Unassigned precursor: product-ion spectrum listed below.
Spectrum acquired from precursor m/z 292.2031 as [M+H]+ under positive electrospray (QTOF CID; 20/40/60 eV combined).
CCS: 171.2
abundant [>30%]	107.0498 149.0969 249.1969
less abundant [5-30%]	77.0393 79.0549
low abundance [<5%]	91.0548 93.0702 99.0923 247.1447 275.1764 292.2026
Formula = C16H25N3O2
Smiles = c1(CN2CCCN(C(N)=O)CC2)cccc(OCCC)c1
